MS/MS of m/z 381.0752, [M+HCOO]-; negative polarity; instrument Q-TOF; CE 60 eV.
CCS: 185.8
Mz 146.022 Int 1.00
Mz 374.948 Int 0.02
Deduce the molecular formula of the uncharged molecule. C13H15F3N2O3S. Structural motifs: amide; sulfone; pyridine; trifluoromethyl. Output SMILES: FC(F)(F)c1cnccc1C(=O)N1CCS(=O)(=O)CC(C)C1.
